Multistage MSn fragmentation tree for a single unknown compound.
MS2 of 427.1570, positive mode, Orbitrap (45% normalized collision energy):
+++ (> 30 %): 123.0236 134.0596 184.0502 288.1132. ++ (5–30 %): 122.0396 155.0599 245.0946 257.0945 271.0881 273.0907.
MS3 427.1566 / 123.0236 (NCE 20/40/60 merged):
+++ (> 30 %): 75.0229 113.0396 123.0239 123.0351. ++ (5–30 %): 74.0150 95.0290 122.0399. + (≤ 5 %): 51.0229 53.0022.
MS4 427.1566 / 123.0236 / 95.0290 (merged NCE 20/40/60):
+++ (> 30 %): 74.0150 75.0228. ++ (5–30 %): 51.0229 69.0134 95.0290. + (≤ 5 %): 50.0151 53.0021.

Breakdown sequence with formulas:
C25H20FN4O2+, minus C18H16N4O gives C7H4FO+, minus CO gives C6H4F+
- Name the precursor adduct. [M+H]+
- What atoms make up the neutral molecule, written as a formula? C25H19FN4O2
- Proposed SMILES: C(=O)(c1ccccc1F)N1N=C(c2ccc(OC)cc2)CC1c1ccc2nccnc2c1
